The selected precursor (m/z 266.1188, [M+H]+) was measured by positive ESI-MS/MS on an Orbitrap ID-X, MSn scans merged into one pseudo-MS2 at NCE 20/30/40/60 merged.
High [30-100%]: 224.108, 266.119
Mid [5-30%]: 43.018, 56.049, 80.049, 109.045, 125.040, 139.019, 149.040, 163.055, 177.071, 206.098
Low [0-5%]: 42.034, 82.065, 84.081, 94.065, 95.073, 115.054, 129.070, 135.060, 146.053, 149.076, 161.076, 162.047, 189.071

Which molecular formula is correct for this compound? C14H16FNO3. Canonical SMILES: CC(=O)N1CCC(C(=O)c2cc(F)ccc2O)CC1.
